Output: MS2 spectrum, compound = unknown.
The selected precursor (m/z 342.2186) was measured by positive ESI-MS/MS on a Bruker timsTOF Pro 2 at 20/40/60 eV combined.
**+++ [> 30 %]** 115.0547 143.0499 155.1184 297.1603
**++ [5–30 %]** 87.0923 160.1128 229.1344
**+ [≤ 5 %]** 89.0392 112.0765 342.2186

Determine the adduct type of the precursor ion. [M+H]+
What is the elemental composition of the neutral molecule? C20H27N3O2
Give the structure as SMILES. CN(C)C1(C(=O)N2CCN(C(=O)C3CC3)CC2)CCc2ccccc21
